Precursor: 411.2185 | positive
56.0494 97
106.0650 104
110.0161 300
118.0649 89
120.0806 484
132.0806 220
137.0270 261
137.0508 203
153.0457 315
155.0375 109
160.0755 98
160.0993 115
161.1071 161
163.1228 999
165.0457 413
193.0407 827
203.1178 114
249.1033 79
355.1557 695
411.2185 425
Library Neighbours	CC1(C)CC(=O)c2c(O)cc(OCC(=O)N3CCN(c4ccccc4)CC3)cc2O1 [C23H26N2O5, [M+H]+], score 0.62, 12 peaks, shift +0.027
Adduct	[M+H]+
Candidate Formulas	C23H27FN4O2 (-1.4 ppm), C16H32F2N6S2 (+3.5 ppm), C21H26F4N4 (+4.5 ppm); 41 CHNOPSFCl formulas within 5 ppm
Formula	C23H27FN4O2
Fragments	193.0407 C9H6FN2O2+; 163.1228 C10H15N2+; 120.0806 C8H10N+
Smiles	CC(C)(C)n1c(=O)c2ccc(F)cc2n1CC(=O)N1CCN(c2ccccc2)CC1
Name	2-TERT-BUTYL-6-FLUORO-1-[2-OXO-2-(4-PHENYLPIPERAZIN-1-YL)ETHYL]-2,3-DIHYDRO-1H-INDAZOL-3-ONE
Instrument	Orbitrap ID-X, MSn scans merged into one pseudo-MS2
Collision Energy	merged NCE 20/30/40/60
